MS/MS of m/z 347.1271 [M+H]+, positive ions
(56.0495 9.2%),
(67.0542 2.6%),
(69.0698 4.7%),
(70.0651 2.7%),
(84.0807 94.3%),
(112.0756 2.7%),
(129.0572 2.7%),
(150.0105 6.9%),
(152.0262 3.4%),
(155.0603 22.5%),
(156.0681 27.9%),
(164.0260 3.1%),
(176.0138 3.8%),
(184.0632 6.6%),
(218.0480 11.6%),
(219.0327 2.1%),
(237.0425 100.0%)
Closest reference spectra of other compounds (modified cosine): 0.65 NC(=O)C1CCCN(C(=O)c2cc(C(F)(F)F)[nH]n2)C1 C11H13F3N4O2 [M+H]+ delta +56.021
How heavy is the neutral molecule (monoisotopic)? 346.1197
Formulas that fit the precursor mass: C17H19ClN4O2 (+0.5 ppm), C17H27ClOS2 (+1.8 ppm), C14H23Cl2F3N2 (+2.3 ppm), C10H16ClFN10O (+4.9 ppm); 45 CHNOPSFCl formulas within 5 ppm
Composition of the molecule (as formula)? C17H19ClN4O2
Elucidated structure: n1(-c2ccccc2Cl)nc(C(=O)NC2CCCCNC2=O)cc1C
MS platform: Orbitrap ID-X
Energy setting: 60% (normalized)
